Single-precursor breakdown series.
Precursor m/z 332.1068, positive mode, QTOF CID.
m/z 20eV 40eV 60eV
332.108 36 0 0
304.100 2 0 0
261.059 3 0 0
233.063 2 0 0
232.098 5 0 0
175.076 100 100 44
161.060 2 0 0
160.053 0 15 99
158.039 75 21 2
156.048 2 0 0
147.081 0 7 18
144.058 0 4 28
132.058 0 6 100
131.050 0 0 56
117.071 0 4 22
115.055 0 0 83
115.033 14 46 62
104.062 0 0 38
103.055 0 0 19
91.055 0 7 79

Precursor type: [M+H]+. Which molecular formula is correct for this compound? C16H17N3O3S. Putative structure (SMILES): CCc1nnsc1C(=O)NC(C)c1cc2cccc(OC)c2o1.
